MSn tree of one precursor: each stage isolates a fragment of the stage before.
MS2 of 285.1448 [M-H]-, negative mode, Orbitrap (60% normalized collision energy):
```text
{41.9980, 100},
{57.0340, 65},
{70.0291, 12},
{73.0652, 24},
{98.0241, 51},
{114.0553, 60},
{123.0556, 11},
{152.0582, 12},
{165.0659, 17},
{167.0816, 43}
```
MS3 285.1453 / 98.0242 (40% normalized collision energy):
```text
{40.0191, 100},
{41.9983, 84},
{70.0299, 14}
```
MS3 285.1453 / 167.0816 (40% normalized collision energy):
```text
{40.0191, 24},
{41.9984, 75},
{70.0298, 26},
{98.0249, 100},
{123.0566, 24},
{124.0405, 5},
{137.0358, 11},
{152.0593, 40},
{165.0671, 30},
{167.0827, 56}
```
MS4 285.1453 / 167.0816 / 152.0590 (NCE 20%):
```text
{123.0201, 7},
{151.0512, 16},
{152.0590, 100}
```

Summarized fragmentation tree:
C13H21N2O5-, minus C9H17NO3 gives C4H4NO2-
C13H21N2O5-, minus C5H10O3 gives C8H11N2O2-, minus CH3 gives C7H8N2O2-
Q: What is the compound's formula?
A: C13H22N2O5
Q: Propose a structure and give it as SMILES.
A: CC(NC(=O)OC(C)(C)C)C(=O)N1CCCC1C(=O)O
Q: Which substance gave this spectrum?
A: Boc-ala-pro-oh
